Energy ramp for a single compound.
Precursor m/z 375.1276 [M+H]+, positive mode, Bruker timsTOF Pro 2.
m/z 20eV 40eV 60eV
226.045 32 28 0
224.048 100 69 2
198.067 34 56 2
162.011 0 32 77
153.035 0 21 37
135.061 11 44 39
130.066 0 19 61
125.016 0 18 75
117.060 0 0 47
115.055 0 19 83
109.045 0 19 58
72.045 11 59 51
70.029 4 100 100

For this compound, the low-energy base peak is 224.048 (C11H11ClNO2+) and the high-energy base peak is 70.029 (C3H4NO+).
Fragments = 224.048 C11H11ClNO2+, 198.067 C10H13ClNO+, 135.061 C9H8F+, 130.066 C9H8N+, 109.045 C7H6F+, 72.045 C3H6NO+, 70.029 C3H4NO+
Formula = C20H20ClFN2O2
Smiles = O=C(NC1CC1c1cccc(F)c1)N1CCOC(c2ccc(Cl)cc2)C1
